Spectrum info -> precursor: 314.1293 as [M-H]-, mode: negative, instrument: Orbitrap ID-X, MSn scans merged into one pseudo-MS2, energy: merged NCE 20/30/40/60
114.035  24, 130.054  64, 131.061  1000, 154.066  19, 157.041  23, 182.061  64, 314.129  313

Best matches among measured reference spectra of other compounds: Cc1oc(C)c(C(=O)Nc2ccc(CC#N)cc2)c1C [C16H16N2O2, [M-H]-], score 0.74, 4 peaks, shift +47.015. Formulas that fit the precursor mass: C12H27ClNO4P (-0.1 ppm), C10H15F2N9O (-0.6 ppm), C10H23F2N5S2 (+0.9 ppm), C20H17N3O (-1.9 ppm), C12H19ClFN7 (-2.8 ppm); 16 CHNOPSFCl formulas within 5 ppm. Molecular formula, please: C20H17N3O. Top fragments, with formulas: 182.061 C12H8NO-, 131.061 C8H7N2-, 130.054 C8H6N2-. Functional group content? amide, benzene ring, pyridine, indole. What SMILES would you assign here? O=C(CCc1ccc2ccccc2n1)Nc1cccc2cc[nH]c12.
